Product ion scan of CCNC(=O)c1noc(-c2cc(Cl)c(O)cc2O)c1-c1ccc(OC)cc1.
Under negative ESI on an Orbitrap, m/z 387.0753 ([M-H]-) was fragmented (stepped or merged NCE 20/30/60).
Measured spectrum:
INTENSE, >30%: 124.980 131.037 168.970 202.074 217.098 316.037 387.074
MODERATE, 5-30%: 142.990 146.061 186.980 221.048 272.996 273.032 274.003 289.027 292.085 300.006 301.014 307.108 315.029
